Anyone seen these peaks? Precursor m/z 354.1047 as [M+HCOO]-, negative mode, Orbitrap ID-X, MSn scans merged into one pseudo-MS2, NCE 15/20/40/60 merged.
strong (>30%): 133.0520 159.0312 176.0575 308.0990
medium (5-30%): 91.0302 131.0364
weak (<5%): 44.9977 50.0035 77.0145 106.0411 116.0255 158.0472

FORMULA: C12H15N5O5
SMILES: NC(=O)c1cn(C2OC(CO)C(O)C2O)c2ncnc(N)c12
NAME: sangivamycin
